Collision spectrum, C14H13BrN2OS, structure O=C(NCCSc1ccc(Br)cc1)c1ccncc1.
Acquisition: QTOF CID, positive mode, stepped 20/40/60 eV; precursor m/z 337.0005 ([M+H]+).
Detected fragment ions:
337.0015 ; intensité 74,
186.9208 ; intensité 3,
149.0707 ; intensité 7,
123.0556 ; intensité 12,
121.0770 ; intensité 10,
108.0036 ; intensité 3,
107.0725 ; intensité 11,
107.0369 ; intensité 4,
106.0656 ; intensité 21,
105.0447 ; intensité 3,
93.0577 ; intensité 100,
92.0497 ; intensité 6,
79.0420 ; intensité 31
CCS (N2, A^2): 164.0
